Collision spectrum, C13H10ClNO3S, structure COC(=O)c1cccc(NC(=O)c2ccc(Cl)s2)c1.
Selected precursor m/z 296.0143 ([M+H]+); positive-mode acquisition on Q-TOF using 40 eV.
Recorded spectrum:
72.9840(4) / 94.0289(2) / 116.9563(4) = C4H2ClS+ / 144.9515(100) = C5H2ClOS+ / 173.0297(3) = C10H7NS+ / 201.0247(9) = C11H7NOS+ / 203.0141(5) / 204.0201(3) / 217.9833(3) = C11H5ClNS+ / 234.9854(2) = C11H6ClNOS+ / 235.9925(2) = C11H7ClNOS+ / 263.9889(4) = C12H7ClNO2S+
Ion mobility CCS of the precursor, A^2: 166.9
